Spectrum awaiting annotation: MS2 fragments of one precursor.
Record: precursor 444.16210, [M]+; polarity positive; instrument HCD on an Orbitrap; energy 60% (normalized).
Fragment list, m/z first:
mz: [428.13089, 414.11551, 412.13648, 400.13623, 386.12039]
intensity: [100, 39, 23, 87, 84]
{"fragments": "428.13089 C26H19FNO4+; 400.13623 C25H19FNO3+; 386.12039 C24H17FNO3+", "formula": "C27H23FNO4+", "groups": "methoxy; benzene ring; pyridine; aryl fluoride", "smiles": "COc1ccc2c(Cc3ccccc3F)c3[n+](cc2c1OC)CCc1cc2c(cc1-3)OCO2"}
